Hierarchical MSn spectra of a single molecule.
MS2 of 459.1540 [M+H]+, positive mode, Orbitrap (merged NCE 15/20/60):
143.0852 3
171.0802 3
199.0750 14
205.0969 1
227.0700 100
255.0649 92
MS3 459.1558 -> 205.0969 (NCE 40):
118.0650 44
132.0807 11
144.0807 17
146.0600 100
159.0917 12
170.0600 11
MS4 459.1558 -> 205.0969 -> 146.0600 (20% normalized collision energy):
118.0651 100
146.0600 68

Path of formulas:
C26H23N2O6+ -(C15H10O4)-> C11H13N2O2+ -(C2H5NO)-> C9H8NO+
Q: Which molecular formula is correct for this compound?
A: C26H22N2O6
Q: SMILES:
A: c12cc3c(C)coc3cc1oc(=O)c(CC(=O)NC(Cc1c[nH]c3ccccc13)C(=O)O)c2C
Q: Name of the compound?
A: EiM07-29544
